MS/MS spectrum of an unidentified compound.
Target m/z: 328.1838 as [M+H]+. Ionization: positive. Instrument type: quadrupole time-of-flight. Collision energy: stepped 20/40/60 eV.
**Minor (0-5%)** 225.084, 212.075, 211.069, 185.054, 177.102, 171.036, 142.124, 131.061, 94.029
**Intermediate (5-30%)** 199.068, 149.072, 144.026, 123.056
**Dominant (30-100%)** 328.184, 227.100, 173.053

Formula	C16H23F2N3O2
Smiles	CC1CN(C2CCN(c3ccc(OC(F)F)cn3)CC2)CCO1
